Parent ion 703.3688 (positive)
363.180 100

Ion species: [2M+Na]+
Neutral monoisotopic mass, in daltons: 340.1899
MolecularFormula: C19H24N4O2
What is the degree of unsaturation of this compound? 10
Instrument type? Bruker timsTOF Pro 2
Which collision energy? 20/40/60 eV combined
CCS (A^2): 273.5
